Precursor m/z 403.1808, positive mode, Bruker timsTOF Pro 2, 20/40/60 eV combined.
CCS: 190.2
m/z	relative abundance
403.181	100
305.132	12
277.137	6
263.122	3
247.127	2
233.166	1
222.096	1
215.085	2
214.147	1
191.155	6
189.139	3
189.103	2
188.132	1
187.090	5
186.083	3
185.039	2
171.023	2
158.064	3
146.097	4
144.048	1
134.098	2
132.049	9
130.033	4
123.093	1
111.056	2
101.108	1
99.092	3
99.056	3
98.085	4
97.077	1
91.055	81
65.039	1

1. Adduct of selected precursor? [M+H]+
2. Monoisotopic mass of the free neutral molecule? 402.1726
3. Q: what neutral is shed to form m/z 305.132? C4H6N2O
4. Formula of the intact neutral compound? C20H26N4O3S
5. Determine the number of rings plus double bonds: 10
6. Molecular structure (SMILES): C1CN(C(=O)CSCC(=O)Nc2cc(C)on2)CCCN1Cc1ccccc1
